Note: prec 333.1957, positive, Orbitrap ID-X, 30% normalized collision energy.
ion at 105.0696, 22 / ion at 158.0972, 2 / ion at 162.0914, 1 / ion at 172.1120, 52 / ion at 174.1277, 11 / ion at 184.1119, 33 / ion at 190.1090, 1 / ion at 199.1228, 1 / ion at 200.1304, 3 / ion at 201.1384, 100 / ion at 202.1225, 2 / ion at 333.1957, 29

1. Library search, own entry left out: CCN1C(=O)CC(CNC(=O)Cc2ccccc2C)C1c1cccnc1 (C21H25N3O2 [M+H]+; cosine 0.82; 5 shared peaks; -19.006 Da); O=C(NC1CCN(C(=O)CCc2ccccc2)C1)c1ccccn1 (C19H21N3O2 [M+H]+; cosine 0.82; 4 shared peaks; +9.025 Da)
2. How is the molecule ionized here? [M+H]+
3. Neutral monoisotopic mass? 332.1889
4. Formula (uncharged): C22H24N2O
5. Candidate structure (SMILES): C1CN(C(=O)Cc2ccccc2C)Cc2cccc3c2c1cn3CC
6. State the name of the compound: 1-(1-ETHYL-1,3,4,6-TETRAHYDRO-5H-AZEPINO[5,4,3-CD]INDOL-5-YL)-2-(2-METHYLPHENYL)-1-ETHANONE
